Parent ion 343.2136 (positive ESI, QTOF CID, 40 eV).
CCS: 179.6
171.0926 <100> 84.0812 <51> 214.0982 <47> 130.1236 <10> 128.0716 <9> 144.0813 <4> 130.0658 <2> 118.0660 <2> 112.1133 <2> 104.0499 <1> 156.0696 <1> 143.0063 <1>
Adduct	[M+H]+
Formula	C19H26N4O2
Rdbe	9
Smiles	CCOC1CCCN(C(=O)NCCc2ccn(-c3ccccc3)n2)C1
Name	3-ethoxy-N-[2-(1-phenyl-1H-pyrazol-3-yl)ethyl]piperidine-1-carboxamide
